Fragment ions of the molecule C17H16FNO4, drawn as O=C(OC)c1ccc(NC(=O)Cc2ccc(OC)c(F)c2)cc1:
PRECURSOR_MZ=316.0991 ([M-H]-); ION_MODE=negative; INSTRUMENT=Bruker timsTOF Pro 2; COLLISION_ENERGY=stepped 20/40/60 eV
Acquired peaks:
91.0424=20
124.0334=1000
139.0567=112
150.0560=51
284.0728=28
316.0988=570
